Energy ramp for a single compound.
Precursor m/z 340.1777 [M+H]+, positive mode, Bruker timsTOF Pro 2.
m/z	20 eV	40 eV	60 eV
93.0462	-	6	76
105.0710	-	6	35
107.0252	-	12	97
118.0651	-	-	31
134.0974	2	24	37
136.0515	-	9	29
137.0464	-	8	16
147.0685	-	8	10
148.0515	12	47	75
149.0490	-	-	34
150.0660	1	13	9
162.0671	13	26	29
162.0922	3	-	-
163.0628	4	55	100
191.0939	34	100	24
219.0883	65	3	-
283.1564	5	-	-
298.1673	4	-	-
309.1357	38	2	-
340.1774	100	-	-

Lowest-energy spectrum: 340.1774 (C18H22N5O2+) on top. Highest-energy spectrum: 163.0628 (C7H7N4O+) on top.
1. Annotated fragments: 309.1357 C17H17N4O2+; 219.0883 C10H11N4O2+; 191.0939 C9H11N4O+; 163.0628 C7H7N4O+; 162.0671 C8H8N3O+; 148.0515 C7H6N3O+; 147.0685 C7H7N4+; 136.0515 C6H6N3O+
2. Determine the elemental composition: C18H21N5O2
3. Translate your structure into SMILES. CCN(CC(=O)Nc1c(C)cccc1C)c1ncnc2onc(C)c12
